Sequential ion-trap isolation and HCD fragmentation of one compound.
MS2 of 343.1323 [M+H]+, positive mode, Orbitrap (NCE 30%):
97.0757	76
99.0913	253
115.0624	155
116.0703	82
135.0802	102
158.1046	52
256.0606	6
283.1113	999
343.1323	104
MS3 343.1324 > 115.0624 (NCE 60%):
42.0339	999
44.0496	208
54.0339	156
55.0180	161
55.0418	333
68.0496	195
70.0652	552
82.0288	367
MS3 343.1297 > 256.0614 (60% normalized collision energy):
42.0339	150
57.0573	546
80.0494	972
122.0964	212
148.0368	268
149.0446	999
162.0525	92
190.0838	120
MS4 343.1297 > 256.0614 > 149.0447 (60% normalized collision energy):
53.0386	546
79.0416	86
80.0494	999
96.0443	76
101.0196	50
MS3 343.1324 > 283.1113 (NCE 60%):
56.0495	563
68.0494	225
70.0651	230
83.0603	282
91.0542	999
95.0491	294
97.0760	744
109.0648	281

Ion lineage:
C15H23N2O5S+ -(C10H14NO3S)-> C5H9NO2+
C15H23N2O5S+ -(C2H4O2)-> C13H19N2O3S+
1. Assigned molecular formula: C15H22N2O5S
2. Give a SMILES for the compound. COc1ccc(C)cc1S(=O)(=O)N1CCN(CCC(=O)O)CC1
